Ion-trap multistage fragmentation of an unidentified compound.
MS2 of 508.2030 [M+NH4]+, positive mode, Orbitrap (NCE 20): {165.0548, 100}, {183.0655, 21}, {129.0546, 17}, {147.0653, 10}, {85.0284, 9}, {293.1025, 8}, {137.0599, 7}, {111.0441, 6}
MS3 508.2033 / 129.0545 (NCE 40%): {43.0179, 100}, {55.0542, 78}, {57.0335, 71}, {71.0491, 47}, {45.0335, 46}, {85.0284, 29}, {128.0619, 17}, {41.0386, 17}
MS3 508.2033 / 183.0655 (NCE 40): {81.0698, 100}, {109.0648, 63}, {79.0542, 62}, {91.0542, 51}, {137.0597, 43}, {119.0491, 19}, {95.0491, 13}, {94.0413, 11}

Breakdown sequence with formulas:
C21H34NO13+, minus C15H25NO10 gives C6H9O3+
C21H34NO13+, minus C12H23NO9 gives C9H11O4+
1. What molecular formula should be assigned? C21H30O13
2. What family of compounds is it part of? Prenol lipids / Terpene glycosides
3. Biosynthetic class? Terpenoids > Monoterpenoids
4. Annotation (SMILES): CC1=CC(=O)C2(OC3OC(C)C(O)C(O)C3O)C=COC(OC3OC(CO)C(O)C(O)C3O)C12
5. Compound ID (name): Teucardoside
6. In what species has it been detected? Teucrium polium, Teucrium hircanicum, Teucrium yemense
